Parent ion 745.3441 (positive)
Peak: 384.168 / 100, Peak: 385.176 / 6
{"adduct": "[2M+Na]+", "neutral_mass": "361.1790", "formula": "C22H23N3O2", "fragments": "384.168 C22H23N3NaO2+", "instrument": "Bruker timsTOF Pro 2", "collision_energy": "60 eV", "ccs": "274.3"}
